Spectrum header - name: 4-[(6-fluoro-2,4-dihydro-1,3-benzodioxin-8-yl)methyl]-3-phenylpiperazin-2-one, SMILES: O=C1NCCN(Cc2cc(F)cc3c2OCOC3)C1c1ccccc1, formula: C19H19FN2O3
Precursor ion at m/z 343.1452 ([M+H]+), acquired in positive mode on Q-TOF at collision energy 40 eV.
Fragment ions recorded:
abundant:
137.040
less abundant:
109.045, 176.095, 180.082, 242.098
low abundance:
83.030, 147.092, 285.140
Ion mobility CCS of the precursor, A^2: 176.4
